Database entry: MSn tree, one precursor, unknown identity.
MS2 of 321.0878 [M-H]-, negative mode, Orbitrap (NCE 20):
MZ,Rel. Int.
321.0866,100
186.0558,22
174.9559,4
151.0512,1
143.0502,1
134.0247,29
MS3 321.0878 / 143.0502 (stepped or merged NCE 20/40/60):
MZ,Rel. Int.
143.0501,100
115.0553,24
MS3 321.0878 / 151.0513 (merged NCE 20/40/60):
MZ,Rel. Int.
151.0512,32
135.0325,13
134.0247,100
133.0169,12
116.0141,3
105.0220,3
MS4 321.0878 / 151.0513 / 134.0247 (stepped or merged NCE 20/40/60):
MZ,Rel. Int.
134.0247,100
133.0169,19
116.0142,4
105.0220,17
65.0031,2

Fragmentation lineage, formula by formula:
C18H13N2O4-, minus C8H6N2O3 gives C10H7O-
C18H13N2O4-, minus C11H6O2 gives C7H7N2O2-, minus H3N gives C7H4NO2-
Question: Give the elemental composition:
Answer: C18H14N2O4
Question: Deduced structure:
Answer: O=C(NN=Cc1ccc(O)c(O)c1)c1cc2ccccc2cc1O
Question: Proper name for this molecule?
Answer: Dynasore
